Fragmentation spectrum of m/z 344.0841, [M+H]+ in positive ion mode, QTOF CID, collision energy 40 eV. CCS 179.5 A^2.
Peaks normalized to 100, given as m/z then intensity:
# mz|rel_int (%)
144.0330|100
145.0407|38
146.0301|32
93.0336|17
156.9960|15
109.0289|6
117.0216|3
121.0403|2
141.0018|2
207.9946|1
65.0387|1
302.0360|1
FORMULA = C14H18ClN3O3S
GROUPS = aniline nitrogen; sulfonamide; benzene ring; pyrazole; aryl chloride
SMILES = Cc1nn(C)c(NS(=O)(=O)c2ccc(OC(C)C)cc2)c1Cl
